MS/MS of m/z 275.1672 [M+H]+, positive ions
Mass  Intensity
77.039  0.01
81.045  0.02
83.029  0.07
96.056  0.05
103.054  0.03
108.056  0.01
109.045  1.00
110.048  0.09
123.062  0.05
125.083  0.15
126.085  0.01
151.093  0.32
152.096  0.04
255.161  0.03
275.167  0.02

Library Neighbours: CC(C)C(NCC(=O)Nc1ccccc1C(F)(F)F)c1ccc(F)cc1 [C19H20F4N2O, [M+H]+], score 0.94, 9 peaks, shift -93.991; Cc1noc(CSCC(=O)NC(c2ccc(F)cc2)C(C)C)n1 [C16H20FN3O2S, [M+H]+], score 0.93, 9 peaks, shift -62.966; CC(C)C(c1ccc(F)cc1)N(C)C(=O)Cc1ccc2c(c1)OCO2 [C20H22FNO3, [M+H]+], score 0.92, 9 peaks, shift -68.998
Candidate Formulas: C15H19FN4 (+2.0 ppm), C9H21F3N4O2 (-6.3 ppm), C14H23FO4 (+6.9 ppm); 7 CHNOPSFCl formulas within 10 ppm
Formula: C15H19FN4
Precursor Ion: C15H20FN4+
Diagnostic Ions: 109.045 = fluorobenzyl
Groups: secondary amine; benzene ring; pyrimidine; aryl fluoride
Smiles: CC(C)C(NCc1nccc(N)n1)c1ccc(F)cc1
Name: 2-({[1-(4-fluorophenyl)-2-methylpropyl]amino}methyl)pyrimidin-4-amine
Instrument: Bruker timsTOF Pro 2
Collision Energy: stepped 20/40/60 eV
Ccs: 163.8
